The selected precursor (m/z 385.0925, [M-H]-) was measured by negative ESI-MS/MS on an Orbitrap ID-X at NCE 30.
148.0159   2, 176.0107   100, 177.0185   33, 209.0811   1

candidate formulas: C20H18O8 (-1.0 ppm), C19H16F2N4OS (-3.9 ppm), C19H22ClF2O2P (-4.2 ppm), C9H21ClF2N4O8 (-4.7 ppm); 88 CHNOPSFCl formulas within 5 ppm
formula: C20H18O8
class: Coumarinolignans
smiles: c1(OC)cc(C2Oc3cc4oc(=O)ccc4cc3OC2CO)cc(OC)c1O
name: Moluccanin
